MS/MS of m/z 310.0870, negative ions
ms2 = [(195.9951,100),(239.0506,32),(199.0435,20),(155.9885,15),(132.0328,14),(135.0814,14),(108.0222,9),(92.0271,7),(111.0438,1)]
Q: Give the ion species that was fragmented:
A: [M-H]-
Q: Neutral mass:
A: 311.0940
Q: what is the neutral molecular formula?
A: C13H17N3O4S
Q: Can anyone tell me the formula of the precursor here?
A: C13H16N3O4S-
Q: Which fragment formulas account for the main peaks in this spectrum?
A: 199.0435 C9H11O3S-; 155.9885 C4H2N3O2S-; 135.0814 C9H11O-; 92.0271 C4H2N3-
Q: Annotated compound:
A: N-(5-ethyl-1,3,4-oxadiazol-2-yl)-4-(propan-2-yloxy)benzene-1-sulfonamide
Q: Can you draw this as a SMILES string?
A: CCc1nnc(NS(=O)(=O)c2ccc(OC(C)C)cc2)o1
Q: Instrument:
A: Bruker timsTOF Pro 2
Q: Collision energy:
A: 40 eV
Q: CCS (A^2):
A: 177.8
